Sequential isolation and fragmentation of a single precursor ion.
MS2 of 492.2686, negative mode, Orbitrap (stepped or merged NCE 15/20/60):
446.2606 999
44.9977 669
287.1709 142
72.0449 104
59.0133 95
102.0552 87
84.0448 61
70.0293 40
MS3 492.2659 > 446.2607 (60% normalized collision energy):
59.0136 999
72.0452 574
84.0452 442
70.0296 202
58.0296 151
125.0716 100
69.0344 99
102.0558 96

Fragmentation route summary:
C20H38N5O9- -(CH2O2)-> C19H36N5O7-
{"adduct": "[M+HCOO]-", "formula": "C19H37N5O7", "class": "Carbohydrates and carbohydrate conjugates", "smiles": "CNC1C(O)C(OC2C(N)CC(N)C(OC3OC(CN)=CCC3N)C2O)OCC1(C)O", "name": "sisomicin"}
